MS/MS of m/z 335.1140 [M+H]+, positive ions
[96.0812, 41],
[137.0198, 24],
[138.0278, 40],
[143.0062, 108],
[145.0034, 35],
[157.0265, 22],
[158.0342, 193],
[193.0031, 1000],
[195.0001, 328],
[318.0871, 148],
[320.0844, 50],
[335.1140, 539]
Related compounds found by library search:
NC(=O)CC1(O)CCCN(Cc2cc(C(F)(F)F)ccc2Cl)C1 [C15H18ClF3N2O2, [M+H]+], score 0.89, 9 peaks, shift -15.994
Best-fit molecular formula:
C15H18ClF3N2O
Neutral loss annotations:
H3N (ammonia) to 318.0871
Proposed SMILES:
c1(CN2CCCC(CC(N)=O)C2)ccc(Cl)c(C(F)(F)F)c1
Which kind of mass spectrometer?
Bruker timsTOF Pro 2
CE:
20/40/60 eV combined
Collision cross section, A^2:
175.7
